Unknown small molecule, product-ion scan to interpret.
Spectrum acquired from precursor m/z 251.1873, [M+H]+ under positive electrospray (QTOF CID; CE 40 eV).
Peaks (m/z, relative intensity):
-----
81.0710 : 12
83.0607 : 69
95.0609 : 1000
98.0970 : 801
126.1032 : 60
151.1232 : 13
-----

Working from [M+H]+: M = 251.1873 - 1.0073 = 250.1800 Da.
Only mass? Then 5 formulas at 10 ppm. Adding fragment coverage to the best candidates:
C10H23FN4O2 -1.9 ppm, 41%
C13H22N4O +2.6 ppm, 100%
C11H27N2O2P -4.0 ppm, 44%
C12H27ClN2O -4.7 ppm, 0%
C12H26O5 +8.0 ppm, 0%
The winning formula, C13H22N4O, shows a +2.6 ppm deviation and RDBE 5.
Sub-formulas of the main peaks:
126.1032 C6H12N3+, loss of C7H11NO
98.0970 C6H12N+, loss of C7H11N3O
95.0609 C5H7N2+, loss of C8H16N2O
83.0607 C4H7N2+, loss of C9H16N2O
Matched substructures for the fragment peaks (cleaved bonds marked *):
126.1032 *N(C)Cc1nccn1C
98.0970 *C1CCCCCN1
95.0609 *Cc1nccn1C
83.0607 *c1nccn1C
Candidate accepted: CN(Cc1nccn1C)C(=O)C1CCCCCN1, C13H22N4O.
